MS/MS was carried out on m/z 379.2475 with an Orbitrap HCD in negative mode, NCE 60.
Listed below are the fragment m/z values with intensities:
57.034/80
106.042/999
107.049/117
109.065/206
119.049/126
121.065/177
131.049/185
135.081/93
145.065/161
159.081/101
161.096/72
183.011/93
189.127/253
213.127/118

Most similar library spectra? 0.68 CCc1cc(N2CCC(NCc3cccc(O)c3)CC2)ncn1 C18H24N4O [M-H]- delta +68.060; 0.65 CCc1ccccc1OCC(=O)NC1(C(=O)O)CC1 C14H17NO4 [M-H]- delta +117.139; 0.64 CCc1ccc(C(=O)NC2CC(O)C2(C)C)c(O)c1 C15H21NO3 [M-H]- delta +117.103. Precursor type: [M-H]-. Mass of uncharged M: 380.2563. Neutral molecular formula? C22H36O5. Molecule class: Fatty acids and conjugates. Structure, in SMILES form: CCCCC(C)CC(O)C=CC1C(O)CC(=O)C1CCCCC=CC(=O)O. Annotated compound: Limaprost.
